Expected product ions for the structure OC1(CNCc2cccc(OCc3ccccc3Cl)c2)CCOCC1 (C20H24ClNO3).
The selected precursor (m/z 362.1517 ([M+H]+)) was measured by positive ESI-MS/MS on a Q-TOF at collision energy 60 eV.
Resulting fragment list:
125.016	100	C7H6Cl+
167.086	9	C13H11+
195.081	6	C14H11O+
165.071	5	C13H9+
153.070	5	C12H9+
152.062	5	C12H8+
89.039	5	C7H5+
178.078	4	C14H10+
181.065	4	C13H9O+
166.077	3	C13H10+
175.032	3
99.000	3
177.070	2	C14H9+
Collision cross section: 185.1
